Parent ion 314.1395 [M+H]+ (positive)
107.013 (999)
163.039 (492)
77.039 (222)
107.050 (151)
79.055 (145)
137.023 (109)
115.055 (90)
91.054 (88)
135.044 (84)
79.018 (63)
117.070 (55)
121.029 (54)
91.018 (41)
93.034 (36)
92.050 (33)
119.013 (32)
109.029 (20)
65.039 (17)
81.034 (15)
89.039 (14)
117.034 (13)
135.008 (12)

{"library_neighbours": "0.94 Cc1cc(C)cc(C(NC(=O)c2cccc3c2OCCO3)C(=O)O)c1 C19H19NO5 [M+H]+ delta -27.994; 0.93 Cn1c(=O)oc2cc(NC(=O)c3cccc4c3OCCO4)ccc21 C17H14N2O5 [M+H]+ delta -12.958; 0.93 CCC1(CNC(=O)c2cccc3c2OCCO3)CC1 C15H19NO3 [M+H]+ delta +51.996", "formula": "C18H19NO4", "smiles": "O=C(NCC(O)Cc1ccccc1)c1cccc2c1OCCO2", "instrument": "Bruker timsTOF Pro 2", "collision_energy": "60 eV", "ccs": "174.1"}
